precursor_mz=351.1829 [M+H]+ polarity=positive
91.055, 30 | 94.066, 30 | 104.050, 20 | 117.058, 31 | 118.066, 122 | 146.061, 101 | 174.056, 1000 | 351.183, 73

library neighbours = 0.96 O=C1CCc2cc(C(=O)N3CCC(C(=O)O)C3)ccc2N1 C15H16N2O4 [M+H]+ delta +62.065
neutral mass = 350.1743
formula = C20H22N4O2
fragments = 174.056 C10H8NO2+; 146.061 C9H8NO+; 118.066 C8H8N+; 117.058 C8H7N+; 91.055 C7H7+
rdbe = 12
smiles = O=C1CCc2cc(C(=O)N3CCN(Cc4cccnc4)CC3)ccc2N1
instrument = Bruker timsTOF Pro 2
collision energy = stepped 20/40/60 eV
